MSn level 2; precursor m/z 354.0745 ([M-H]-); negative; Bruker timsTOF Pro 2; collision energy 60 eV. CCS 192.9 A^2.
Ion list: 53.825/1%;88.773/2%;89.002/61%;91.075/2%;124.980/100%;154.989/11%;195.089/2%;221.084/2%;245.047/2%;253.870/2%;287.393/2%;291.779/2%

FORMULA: C16H18ClNO6
SMILES: O=C(O)CCN(CC1CCCO1)C(=O)c1cc(Cl)c2c(c1)OCO2
